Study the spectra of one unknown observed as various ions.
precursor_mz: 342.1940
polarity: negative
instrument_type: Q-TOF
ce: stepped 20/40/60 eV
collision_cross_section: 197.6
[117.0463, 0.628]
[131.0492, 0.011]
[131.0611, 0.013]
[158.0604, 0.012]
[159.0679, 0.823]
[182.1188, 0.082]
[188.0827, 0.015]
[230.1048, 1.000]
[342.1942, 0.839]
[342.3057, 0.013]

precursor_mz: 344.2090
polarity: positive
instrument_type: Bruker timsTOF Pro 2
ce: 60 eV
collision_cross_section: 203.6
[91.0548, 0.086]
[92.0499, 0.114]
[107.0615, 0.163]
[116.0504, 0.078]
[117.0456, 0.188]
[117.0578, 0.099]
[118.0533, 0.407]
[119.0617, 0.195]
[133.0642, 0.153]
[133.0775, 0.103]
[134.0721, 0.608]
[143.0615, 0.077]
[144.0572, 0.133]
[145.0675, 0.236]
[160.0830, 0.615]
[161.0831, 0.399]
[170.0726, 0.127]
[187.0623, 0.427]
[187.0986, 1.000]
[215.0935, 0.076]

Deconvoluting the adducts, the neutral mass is 343.2013 from 342.1940 as [M-H]-, 343.2017 from 344.2090 as [M+H]+.
1. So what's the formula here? C18H25N5O2
2. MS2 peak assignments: from the [M-H]- precursor, 230.1048 C11H12N5O-, 182.1188 C10H16NO2-, 159.0679 C8H7N4-
3. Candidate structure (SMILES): CC(NC(=O)CCC(C)(C)C)C(=O)Nc1ccc(-n2cncn2)cc1
